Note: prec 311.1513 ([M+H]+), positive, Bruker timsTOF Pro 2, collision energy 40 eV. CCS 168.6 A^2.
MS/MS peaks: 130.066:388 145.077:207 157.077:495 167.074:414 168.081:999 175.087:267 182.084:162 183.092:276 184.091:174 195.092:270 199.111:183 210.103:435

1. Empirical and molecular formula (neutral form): C17H18N4O2
2. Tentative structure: c1ccc(-n2nccc2C2OCCC2NCc2cocn2)cc1
3. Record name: (2S,3S)-N-[(1,3-oxazol-4-yl)methyl]-2-(1-phenyl-1H-pyrazol-5-yl)oxolan-3-amine
